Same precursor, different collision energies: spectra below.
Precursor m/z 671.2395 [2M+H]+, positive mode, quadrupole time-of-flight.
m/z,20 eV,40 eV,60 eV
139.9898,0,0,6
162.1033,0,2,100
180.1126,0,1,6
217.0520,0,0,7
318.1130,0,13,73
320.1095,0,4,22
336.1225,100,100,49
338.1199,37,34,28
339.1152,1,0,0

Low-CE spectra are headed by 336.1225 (C15H19ClN5O2+); high-CE spectra are headed by 162.1033 (C9H12N3+).
1. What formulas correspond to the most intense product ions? 336.1225 C15H19ClN5O2+; 162.1033 C9H12N3+
2. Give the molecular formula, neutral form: C15H18ClN5O2
3. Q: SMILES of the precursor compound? Cn1cnnc1C1CC(O)C(CNC(=O)c2cncc(Cl)c2)C1
4. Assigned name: 5-chloro-N-{[(1R,2R,4S)-2-hydroxy-4-(4-methyl-4H-1,2,4-triazol-3-yl)cyclopentyl]methyl}pyridine-3-carboxamide
